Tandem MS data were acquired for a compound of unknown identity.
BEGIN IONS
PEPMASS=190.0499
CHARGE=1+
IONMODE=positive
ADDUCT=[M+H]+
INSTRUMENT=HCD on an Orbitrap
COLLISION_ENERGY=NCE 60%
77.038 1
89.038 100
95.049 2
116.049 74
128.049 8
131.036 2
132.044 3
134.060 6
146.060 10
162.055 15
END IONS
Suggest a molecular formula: C10H7NO3
Tentative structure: O=C(O)c1ncc2ccccc2c1O
